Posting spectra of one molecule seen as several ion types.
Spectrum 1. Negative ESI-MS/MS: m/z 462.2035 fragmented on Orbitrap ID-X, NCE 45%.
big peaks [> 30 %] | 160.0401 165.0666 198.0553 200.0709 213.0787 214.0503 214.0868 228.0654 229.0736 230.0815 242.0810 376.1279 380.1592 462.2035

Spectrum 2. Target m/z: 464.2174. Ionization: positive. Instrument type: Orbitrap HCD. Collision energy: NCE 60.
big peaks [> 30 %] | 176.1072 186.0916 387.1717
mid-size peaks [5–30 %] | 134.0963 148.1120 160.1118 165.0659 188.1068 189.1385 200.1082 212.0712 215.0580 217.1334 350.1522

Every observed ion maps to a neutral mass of 463.2108 from 462.2035 as [M-H]-; 463.2101 from 464.2174 as [M+H]+.
{"formula": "C26H29N3O5", "fragments": "from the [M+H]+ precursor, 387.1717 C24H23N2O3+, 186.0916 C12H12NO+, 176.1072 C11H14NO+, 165.0659 C8H9N2O2+, 148.1120 C10H14N+", "name": "(-)-Notoamide U", "smiles": "CC1(C)C=Cc2c(ccc3c2[N+]([O-])=C2C3(O)CC34NC(=O)C5(CCCN5C3=O)CC4C2(C)C)O1"}
